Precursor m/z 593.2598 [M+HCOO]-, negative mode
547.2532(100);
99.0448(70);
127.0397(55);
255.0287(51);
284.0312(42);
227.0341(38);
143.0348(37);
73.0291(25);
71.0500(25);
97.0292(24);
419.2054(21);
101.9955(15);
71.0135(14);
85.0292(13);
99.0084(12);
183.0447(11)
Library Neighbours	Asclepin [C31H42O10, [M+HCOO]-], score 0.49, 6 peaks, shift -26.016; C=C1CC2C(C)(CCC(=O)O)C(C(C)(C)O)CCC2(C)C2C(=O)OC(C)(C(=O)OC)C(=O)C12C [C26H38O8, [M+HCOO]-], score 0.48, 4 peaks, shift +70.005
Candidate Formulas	C29H40O10 (-1.0 ppm), C28H43F3O3S2 (+1.9 ppm), C18H36F4N10O3S (-2.3 ppm); 174 CHNOPSFCl formulas within 5 ppm
Formula	C29H40O10
Class	Lipids and lipid-like molecules > Steroids and steroid derivatives > Steroid lactones
Smiles	CC1CC(O)C2(O)OC3CC4(C=O)C(CCC5C4CCC4(C)C(O)(C6=CC(=O)OC6)CCC54O)CC3OC2O1
Instrument	Orbitrap ID-X, MSn scans merged into one pseudo-MS2
Collision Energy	merged NCE 20/30/40/60
